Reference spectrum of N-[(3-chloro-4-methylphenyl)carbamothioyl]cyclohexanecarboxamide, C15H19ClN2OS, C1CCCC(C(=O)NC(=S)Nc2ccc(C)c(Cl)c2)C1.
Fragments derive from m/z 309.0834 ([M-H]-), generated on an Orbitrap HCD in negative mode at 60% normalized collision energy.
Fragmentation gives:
41.9980 325 = CNO-
57.9750 107 = CNS-
126.0917 1000
165.0215 151
